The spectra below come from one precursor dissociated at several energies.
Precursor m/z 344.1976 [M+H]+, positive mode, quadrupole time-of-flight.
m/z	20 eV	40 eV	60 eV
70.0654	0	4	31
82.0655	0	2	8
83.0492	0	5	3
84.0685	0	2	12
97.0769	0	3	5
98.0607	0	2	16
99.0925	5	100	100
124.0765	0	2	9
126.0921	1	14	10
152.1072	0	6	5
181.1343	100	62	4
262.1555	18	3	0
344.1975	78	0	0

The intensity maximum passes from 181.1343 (C10H17N2O+) at low energy to 99.0925 (C5H11N2+) at high energy.
{"fragments": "262.1555 C14H20N3O2+; 181.1343 C10H17N2O+; 126.0921 C7H12NO+; 99.0925 C5H11N2+; 98.0607 C5H8NO+; 84.0685 C4H8N2+; 70.0654 C4H8N+", "formula": "C19H25N3O3", "smiles": "O=C(C1CCC1)N1CCN(CC(=O)N2CCOc3ccccc32)CC1", "name": "2-(4-cyclobutanecarbonylpiperazin-1-yl)-1-(3,4-dihydro-2H-1,4-benzoxazin-4-yl)ethan-1-one"}
